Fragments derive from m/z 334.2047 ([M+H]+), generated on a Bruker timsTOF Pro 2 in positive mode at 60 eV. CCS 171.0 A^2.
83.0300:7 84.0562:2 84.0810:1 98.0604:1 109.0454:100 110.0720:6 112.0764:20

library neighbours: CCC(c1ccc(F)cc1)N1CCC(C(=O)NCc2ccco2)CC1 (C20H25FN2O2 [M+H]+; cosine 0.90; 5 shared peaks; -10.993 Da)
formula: C17H24FN5O
fragments: 112.0764 C6H10NO+, 109.0454 C7H6F+
groups: tertiary amine; benzene ring; morpholine; aryl fluoride
smiles: CN(CCN1CCOC(c2nncn2C)C1)Cc1ccc(F)cc1
